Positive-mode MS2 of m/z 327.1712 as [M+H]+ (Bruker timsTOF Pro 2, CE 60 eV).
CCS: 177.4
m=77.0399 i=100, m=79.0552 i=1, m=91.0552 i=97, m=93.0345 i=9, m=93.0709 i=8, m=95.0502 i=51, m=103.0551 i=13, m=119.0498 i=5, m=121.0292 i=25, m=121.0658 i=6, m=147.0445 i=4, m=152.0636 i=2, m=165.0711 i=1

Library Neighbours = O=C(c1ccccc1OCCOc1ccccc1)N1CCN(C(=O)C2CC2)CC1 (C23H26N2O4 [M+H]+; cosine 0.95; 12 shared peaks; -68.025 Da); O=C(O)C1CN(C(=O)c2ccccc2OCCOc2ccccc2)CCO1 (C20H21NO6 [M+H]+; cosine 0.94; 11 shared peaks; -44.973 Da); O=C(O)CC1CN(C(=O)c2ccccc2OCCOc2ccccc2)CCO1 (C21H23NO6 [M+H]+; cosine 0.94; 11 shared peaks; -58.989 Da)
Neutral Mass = 326.1630
Formula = C19H22N2O3
Diagnostic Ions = 77.0399 = phenyl
Smiles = NC1CCN(C(=O)c2ccccc2OCCOc2ccccc2)C1
